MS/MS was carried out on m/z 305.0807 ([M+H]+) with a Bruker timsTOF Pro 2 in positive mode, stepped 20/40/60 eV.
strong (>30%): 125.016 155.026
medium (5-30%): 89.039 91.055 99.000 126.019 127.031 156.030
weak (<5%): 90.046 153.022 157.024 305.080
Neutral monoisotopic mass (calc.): 304.0727
Candidate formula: C14H13ClN4O2
Formula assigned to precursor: C14H14ClN4O2+
Top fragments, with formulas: 155.026 C8H8ClO+, 125.016 C7H6Cl+, 89.039 C7H5+
Which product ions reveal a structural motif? 125.016 = chlorobenzyl; 91.055 = benzyl/tropylium
Annotation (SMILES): COc1cccc(Cl)c1Cn1cnc2c(cnn2C)c1=O
Substance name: 5-[(2-chloro-6-methoxyphenyl)methyl]-1-methyl-1H,4H,5H-pyrazolo[3,4-d]pyrimidin-4-one
